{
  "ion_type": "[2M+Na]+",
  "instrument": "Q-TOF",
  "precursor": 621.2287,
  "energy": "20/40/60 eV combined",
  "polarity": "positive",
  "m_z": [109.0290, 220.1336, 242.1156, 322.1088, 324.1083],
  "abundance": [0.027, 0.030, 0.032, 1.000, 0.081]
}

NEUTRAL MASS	299.1191
PRECURSOR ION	C28H42N2NaO8S2+
FRAGMENTS	322.1088 C14H21NNaO4S+, 242.1156 C13H17NNaO2+, 220.1336 C13H18NO2+
FORMULA	C14H21NO4S
RDBE	5
SMILES	Cc1ccc(C(=O)N(C)C2CCCCC2S(C)(=O)=O)o1
